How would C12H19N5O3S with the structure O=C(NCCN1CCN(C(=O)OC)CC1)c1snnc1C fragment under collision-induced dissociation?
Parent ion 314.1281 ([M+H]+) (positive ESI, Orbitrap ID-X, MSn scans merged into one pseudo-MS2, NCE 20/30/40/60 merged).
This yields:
[54.0337, 5] <C3H4N+>|[58.9949, 3]|[61.0105, 3]|[70.0649, 3] <C4H8N+>|[70.9948, 13]|[87.0261, 3]|[97.0758, 3] <C5H9N2+>|[98.0599, 13] <C5H8NO+>|[98.9897, 23]|[111.0916, 5] <C6H11N2+>|[114.0371, 16]|[128.0704, 9] <C6H10NO2+>|[142.0321, 100]|[144.0477, 10]|[157.0972, 5] <C7H13N2O2+>|[171.1130, 34] <C8H15N2O2+>|[186.1240, 4] <C8H16N3O2+>|[230.0963, 8]|[286.1226, 10]|[314.1288, 3] <C12H20N5O3S+>.
